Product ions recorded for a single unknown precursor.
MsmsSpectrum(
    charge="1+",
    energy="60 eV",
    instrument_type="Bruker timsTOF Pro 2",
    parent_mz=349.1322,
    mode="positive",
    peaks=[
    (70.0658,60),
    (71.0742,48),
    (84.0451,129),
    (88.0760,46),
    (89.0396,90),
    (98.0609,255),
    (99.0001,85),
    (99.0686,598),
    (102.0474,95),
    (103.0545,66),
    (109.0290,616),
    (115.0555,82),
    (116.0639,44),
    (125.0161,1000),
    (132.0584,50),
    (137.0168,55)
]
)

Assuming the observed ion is [M+H]+, M is 349.1322 - 1.0073 = 348.1249 Da.
A 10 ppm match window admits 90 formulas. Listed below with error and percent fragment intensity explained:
C13H18F2N4O5 +1.1 ppm, 98%
C18H21ClN2O3 +2.5 ppm, 98%
C17H21N2O4P +3.0 ppm, 98%
In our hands C18H21ClN2O3 and C13H18F2N4O5 covered the product ions equally; we went with C18H21ClN2O3 (+2.5 ppm, RDBE 9).
The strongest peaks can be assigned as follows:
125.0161 C7H6Cl+, loss of C11H16N2O3; chlorobenzyl
109.0290 C6H5O2+, loss of C12H17ClN2O
102.0474 C8H6+, loss of C10H16ClN2O3
99.0686 C5H9NO+, loss of C13H13ClNO2
98.0609 C5H8NO+, loss of C13H14ClNO2
89.0396 C7H5+, loss of C11H17ClN2O3
84.0451 C4H6NO+, loss of C14H16ClNO2
Taken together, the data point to c1cc(Cl)ccc1C(NC(=O)c1occc1C)C1CN(C)CCO1 (C18H21ClN2O3).
